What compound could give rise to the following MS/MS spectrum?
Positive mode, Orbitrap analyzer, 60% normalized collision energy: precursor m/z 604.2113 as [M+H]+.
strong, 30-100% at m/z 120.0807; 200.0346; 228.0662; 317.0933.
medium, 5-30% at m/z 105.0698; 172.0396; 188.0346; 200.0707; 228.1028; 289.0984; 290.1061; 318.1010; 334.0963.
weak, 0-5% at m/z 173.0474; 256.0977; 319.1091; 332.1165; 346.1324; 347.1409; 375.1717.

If [M+H]+ is correct, the neutral compound is 604.2113 - 1.0073 = 603.2040 Da.
Only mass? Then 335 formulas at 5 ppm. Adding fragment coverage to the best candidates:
C32H33N3O7S +0.2 ppm, 100%
C30H27F2N7O5 -0.2 ppm, 100%
C35H30ClN5O3 +0.5 ppm, 100%
Tie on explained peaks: C32H33N3O7S vs C30H27F2N7O5. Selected C32H33N3O7S at +0.2 ppm, RDBE 18.
Main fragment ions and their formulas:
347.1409 C18H23N2O3S+, loss of C14H11NO4
256.0977 C15H14NO3+, loss of C17H20N2O4S
228.1028 C14H14NO2+, loss of C18H20N2O5S
228.0662 C13H10NO3+, loss of C19H24N2O4S
200.0707 C12H10NO2+, loss of C20H24N2O5S
120.0807 C8H10N+, loss of C24H24N2O7S
105.0698 C8H9+, loss of C24H25N3O7S
Structure: CCOc1c2c(c(OCC)c3ncccc13)CN(c1ccc(CS(=O)(=O)NC(=O)Cc3ccccc3OC)cc1C)C2=O (C32H33N3O7S).
Compound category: Quinolines and derivatives / Pyrroloquinolines
